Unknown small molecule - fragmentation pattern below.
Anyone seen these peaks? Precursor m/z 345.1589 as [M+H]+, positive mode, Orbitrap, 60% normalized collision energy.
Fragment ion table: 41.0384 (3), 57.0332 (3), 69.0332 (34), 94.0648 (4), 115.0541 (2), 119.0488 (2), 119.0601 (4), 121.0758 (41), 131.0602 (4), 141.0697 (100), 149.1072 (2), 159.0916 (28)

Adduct [M+H]+ -> M = 345.1589 - 1.0073 = 344.1516 Da
For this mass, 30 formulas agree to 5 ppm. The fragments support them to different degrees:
C17H20F4N2O +1.3 ppm, 100%
C12H18F2N8O2 -1.3 ppm, 100%
C22H20N2O2 -2.5 ppm, 100%
Tied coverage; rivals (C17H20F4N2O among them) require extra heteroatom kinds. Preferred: C22H20N2O2, -2.5 ppm, RDBE 14.
So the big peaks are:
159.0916 C10H11N2+, loss of C12H10O2
141.0697 C11H9+, loss of C11H12N2O2
131.0602 C8H7N2+, loss of C14H14O2
121.0758 C7H9N2+, loss of C15H12O2
119.0601 C7H7N2+, loss of C15H14O2
94.0648 C6H8N+, loss of C16H13NO2
69.0332 C4H5O+, loss of C18H16N2O
Here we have 3-methyl-5-[2-(naphthalen-1-yl)acetyl]-2,3,4,5-tetrahydro-1H-1,5-benzodiazepin-2-one, C22H20N2O2, whose SMILES is CC1CN(C(=O)Cc2cccc3ccccc23)c2ccccc2NC1=O.
